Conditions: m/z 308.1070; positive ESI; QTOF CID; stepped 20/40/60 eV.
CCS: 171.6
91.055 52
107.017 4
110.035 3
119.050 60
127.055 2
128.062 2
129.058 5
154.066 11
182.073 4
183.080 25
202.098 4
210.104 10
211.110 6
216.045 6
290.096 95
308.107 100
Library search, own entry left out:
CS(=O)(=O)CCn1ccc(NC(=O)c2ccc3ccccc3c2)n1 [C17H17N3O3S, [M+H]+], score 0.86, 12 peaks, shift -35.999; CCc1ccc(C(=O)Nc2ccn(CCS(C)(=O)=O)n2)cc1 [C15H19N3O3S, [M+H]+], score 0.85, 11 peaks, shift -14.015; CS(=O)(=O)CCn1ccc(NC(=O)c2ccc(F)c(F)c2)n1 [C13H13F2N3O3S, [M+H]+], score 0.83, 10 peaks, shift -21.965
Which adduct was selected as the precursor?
[M+H]+
Neutral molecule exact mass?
307.0991
Assigned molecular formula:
C14H17N3O3S
Product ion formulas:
290.096 C14H16N3O2S+, 216.045 C7H10N3O3S+, 210.104 C13H12N3+, 119.050 C8H7O+, 91.055 C7H7+
Groups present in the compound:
amide; sulfone; benzene ring; pyrazole
Compound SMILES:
C(Cn1ccc(NC(=O)c2ccccc2C)n1)S(C)(=O)=O
